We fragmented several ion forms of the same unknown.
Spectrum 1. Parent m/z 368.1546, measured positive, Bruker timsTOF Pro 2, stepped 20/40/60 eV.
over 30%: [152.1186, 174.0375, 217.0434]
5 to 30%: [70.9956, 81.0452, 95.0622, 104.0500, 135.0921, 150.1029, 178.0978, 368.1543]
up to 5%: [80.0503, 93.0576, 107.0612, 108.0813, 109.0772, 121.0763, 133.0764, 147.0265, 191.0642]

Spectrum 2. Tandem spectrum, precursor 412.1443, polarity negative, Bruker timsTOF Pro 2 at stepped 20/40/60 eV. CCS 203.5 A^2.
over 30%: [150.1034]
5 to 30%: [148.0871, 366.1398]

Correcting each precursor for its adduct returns 367.1473 from 368.1546 as [M+H]+; 367.1461 from 412.1443 as [M+HCOO]-.
1. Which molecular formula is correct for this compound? C19H21N5OS
2. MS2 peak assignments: from the [M+H]+ precursor, 217.0434 C11H9N2OS+; 178.0978 C9H12N3O+; 174.0375 C10H8NS+; 152.1186 C8H14N3+; 135.0921 C8H11N2+
3. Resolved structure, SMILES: O=C(NCc1csc(-c2ccccc2)n1)N1CCC(c2ccn[nH]2)CC1
4. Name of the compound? N-[(2-phenyl-1,3-thiazol-4-yl)methyl]-4-(1H-pyrazol-5-yl)piperidine-1-carboxamide
